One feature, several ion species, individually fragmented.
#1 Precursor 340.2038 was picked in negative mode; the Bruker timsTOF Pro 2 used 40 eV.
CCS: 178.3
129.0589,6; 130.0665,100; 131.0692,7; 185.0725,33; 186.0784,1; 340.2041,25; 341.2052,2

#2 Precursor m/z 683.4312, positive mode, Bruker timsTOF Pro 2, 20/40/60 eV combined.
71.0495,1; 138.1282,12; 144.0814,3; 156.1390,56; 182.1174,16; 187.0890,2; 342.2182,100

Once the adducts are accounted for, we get 341.2111 from 340.2038 as [M-H]-, 341.2120 from 683.4312 as [2M+H]+.
Question: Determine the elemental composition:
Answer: C20H27N3O2
Question: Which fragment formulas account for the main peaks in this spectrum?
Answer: from the [M-H]- precursor, 185.0725 C11H9N2O-, 130.0665 C9H8N-, 129.0589 C9H7N-
Question: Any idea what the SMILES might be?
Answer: O=C(NCCc1cccc2[nH]ccc12)N1CCC(C2CCCO2)CC1
